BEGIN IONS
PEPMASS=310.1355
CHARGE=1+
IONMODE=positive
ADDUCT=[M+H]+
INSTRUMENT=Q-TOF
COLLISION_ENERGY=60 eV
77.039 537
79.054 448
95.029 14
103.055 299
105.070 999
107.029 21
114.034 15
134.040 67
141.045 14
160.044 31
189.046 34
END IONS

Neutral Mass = 309.1277
Precursor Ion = C18H17FN3O+
Fragments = 189.046 C10H6FN2O+; 105.070 C8H9+; 103.055 C8H7+; 79.054 C6H7+; 77.039 C6H5+
Diagnostic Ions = 77.039 = phenyl
Formula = C18H16FN3O
Rdbe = 12
Groups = amide; benzene ring; pyrazole; aryl fluoride
Smiles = Cc1cccc(CNC(=O)c2ccn(-c3ccccc3F)n2)c1
Name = 1-(2-fluorophenyl)-N-[(3-methylphenyl)methyl]-1H-pyrazole-3-carboxamide
